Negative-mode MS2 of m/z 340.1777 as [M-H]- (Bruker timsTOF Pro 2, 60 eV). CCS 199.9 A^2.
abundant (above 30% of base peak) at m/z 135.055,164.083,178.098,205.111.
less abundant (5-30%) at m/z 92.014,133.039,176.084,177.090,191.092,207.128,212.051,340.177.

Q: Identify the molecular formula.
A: C18H23N5O2
Q: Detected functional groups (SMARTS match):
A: amide, phenol, aniline nitrogen, pyridine, pyrrolidine, pyrimidine
Q: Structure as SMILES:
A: CCc1cnccc1C(=O)N1CCC(c2cc(O)nc(N(C)C)n2)C1
